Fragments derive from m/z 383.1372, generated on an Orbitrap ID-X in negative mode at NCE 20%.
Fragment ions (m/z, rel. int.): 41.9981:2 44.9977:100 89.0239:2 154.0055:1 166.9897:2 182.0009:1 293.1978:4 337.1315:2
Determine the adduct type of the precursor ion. [M+HCOO]-
Elemental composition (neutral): C17H23ClN2O3
Contained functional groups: amide, benzene ring, aryl chloride
What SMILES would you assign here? CC(C)N(C(=O)COc1ccc(Cl)cc1C(N)=O)C1CCCC1
